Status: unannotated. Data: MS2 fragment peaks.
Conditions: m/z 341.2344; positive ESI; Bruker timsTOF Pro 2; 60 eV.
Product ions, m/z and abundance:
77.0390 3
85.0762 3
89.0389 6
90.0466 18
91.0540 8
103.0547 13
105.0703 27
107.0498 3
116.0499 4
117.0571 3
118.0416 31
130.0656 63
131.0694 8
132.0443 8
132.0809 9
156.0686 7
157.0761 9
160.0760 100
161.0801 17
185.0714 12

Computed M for [M+H]+: 341.2344 - 1.0073 = 340.2271
Considering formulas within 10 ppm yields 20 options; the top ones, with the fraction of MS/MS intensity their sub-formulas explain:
C17H29FN4O2 -1.0 ppm, 38%
C12H30ClFN8 +1.5 ppm, 47%
C20H28N4O +2.4 ppm, 93%
C18H33N2O2P -2.5 ppm, 35%
C13H25FN10 +6.9 ppm, 47%
In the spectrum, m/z 107.0498 is attributed to C7H7O+ from C20H28N4O, which C13H25FN10 cannot reproduce.
Most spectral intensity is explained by C20H28N4O; it sits at +2.4 ppm with RDBE 9.
Key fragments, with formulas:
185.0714 C11H9N2O+, loss of C9H20N2
157.0761 C10H9N2+, loss of C10H20N2O
103.0547 C8H7+, loss of C12H22N4O
91.0540 C7H7+, loss of C13H22N4O; benzyl/tropylium
90.0466 C7H6+, loss of C13H23N4O
The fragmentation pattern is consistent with CN(C)CCN(C(=O)c1ccc(Cn2ccnc2)cc1)C1CCCC1, formula C20H28N4O.
